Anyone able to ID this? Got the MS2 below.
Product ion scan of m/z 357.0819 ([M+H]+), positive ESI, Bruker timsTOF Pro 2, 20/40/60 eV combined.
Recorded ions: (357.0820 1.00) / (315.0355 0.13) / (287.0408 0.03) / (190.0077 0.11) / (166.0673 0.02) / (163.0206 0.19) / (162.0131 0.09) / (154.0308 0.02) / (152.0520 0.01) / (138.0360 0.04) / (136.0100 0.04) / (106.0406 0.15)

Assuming [M+H]+, what neutral mass results? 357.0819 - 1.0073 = 356.0746 Da.
formula_candidates=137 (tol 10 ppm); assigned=C17H13FN4O2S; error=+0.8 ppm; rdbe=13
Product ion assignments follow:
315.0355 C14H8FN4O2S+, loss of C3H6
138.0360 C7H5FNO+, loss of C10H9N3OS
Bond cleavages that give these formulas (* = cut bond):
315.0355 *Oc1c(F)cccc1N(*)C(=O)c1cnc(-c2ncccn2)s1
These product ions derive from CC1CN(C(=O)c2cnc(-c3ncccn3)s2)c2cccc(F)c2O1, molecular formula C17H13FN4O2S.
